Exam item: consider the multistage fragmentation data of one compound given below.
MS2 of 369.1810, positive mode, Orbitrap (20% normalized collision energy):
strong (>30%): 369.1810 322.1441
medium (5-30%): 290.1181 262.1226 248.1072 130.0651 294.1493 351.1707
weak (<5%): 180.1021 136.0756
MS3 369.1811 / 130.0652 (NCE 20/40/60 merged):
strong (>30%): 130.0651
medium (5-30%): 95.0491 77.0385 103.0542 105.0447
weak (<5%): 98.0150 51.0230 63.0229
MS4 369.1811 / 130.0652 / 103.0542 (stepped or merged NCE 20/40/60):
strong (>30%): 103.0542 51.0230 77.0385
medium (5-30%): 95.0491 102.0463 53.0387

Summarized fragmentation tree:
C21H25N2O4+, minus C12H17NO4 gives C9H8N+, minus CHN gives C8H7+
- Adduct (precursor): [M+H]+
- Molecular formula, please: C21H24N2O4
- Class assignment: Alkaloids and derivatives > Vobasan alkaloids
- Elucidated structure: CC=C1C[N+](C)([O-])C2Cc3c([nH]c4ccccc34)C(=O)CC1C2C(=O)OC
